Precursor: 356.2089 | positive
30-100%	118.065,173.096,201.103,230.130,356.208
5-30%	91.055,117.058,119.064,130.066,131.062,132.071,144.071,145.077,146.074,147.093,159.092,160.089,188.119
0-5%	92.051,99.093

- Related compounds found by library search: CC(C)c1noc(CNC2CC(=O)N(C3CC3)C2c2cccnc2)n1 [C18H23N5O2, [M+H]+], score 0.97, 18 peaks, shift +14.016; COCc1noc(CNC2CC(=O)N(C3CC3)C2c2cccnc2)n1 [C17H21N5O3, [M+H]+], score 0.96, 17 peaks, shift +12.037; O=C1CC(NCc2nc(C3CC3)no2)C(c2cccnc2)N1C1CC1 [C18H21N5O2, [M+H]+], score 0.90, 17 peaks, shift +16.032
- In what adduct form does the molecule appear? [M+H]+
- Determine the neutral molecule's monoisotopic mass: 355.2008
- Candidate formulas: C16H34FNO2S2 (+0.3 ppm), C19H25N5O2 (+2.2 ppm), C12H30FN7S2 (+7.9 ppm), C16H26F5N3 (-8.6 ppm); 33 CHNOPSFCl formulas within 10 ppm
- Which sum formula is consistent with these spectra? C19H25N5O2
- Can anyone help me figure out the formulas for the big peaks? 230.130 C13H16N3O+, 201.103 C12H13N2O+, 188.119 C11H14N3+, 159.092 C10H11N2+, 147.093 C9H11N2+, 145.077 C9H9N2+, 118.065 C8H8N+, 117.058 C8H7N+
- Structure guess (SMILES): c1ccncc1C1C(NCc2nc(CC(C)C)no2)CC(=O)N1C1CC1
- MS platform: Bruker timsTOF Pro 2
- Collision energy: 20/40/60 eV combined
- CCS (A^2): 189.7
